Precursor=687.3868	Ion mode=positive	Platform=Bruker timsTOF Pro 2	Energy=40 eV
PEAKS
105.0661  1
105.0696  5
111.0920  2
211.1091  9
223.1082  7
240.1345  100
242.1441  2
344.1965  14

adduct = [2M+H]+
formula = C19H25N3O3
name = 1-[5-oxo-1-(1-phenylethyl)pyrrolidine-3-carbonyl]piperidine-3-carboxamide
smiles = N1(C(=O)C2CC(=O)N(C(C)c3ccccc3)C2)CCCC(C(N)=O)C1
